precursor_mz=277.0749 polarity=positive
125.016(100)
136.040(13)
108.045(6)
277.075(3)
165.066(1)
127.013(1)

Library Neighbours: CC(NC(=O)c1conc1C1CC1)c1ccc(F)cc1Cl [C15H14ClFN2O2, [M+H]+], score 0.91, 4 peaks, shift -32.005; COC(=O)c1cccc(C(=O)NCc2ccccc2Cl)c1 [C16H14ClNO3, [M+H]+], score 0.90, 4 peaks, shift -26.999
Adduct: [M+H]+
Neutral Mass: 276.0666
Candidate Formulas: C14H13ClN2O2 (+3.9 ppm), C9H13FN4O3S (-5.9 ppm), C11H17Cl2F3 (+6.1 ppm), C11H17ClN2O2S (-8.3 ppm); 44 CHNOPSFCl formulas within 10 ppm
Formula: C14H13ClN2O2
Precursor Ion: C14H14ClN2O2+
Smiles: O=C(NCc1ccc(Cl)cc1)c1conc1C1CC1
Instrument: Bruker timsTOF Pro 2
Collision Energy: 20 eV
Ccs: 165.2
